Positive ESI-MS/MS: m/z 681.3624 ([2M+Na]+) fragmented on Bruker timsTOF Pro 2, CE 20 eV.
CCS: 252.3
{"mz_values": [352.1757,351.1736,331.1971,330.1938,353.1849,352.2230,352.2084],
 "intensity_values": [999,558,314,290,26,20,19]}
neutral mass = 329.1852
formula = C17H23N5O2
precursor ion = C34H46N10NaO4+
